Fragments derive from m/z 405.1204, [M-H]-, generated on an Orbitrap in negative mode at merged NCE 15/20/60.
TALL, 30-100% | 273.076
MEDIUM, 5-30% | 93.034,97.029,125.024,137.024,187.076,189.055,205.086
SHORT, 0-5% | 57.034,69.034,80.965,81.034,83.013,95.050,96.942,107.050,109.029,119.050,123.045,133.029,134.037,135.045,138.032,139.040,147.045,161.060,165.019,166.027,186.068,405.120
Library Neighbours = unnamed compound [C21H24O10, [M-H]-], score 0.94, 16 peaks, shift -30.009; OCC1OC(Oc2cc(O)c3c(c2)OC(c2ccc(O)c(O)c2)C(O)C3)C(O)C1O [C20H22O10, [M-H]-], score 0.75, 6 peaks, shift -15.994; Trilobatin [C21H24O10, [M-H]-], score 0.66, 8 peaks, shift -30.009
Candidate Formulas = C15H25F3O7S (+0.9 ppm), C14H23F4N2O5P (-1.0 ppm), C20H22O9 (+3.2 ppm), C11H25ClFN6O5P (-4.9 ppm); 86 CHNOPSFCl formulas within 5 ppm
Formula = C20H22O9
Precursor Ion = C20H21O9-
Groups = phenol; alcohol; benzene ring
Name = 3,5-Dihydroxy-2-(4-hydroxyphenyl)-3,4-dihydro-2H-chromen-7-yl pentofuranoside
Smiles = c12c(O)cc(OC3OC(CO)C(O)C3O)cc1OC(c1ccc(O)cc1)C(O)C2
